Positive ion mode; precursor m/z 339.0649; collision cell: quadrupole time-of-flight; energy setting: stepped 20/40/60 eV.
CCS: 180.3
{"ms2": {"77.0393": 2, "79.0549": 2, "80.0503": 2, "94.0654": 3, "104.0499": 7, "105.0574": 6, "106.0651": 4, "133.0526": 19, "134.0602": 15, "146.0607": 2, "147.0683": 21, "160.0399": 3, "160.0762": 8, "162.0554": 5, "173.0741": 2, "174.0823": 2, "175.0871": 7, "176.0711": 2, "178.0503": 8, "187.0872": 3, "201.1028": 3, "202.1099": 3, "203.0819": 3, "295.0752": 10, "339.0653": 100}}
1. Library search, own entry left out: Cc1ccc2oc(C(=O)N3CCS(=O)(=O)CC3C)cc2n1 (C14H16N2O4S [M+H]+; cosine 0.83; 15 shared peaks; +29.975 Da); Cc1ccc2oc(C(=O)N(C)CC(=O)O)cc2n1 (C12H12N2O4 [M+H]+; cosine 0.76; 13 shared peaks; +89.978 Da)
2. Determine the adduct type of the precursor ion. [M+H]+
3. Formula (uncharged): C14H14N2O6S
4. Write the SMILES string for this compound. Cc1ccc2oc(C(=O)N3CCS(=O)(=O)CC3C(=O)O)cc2n1
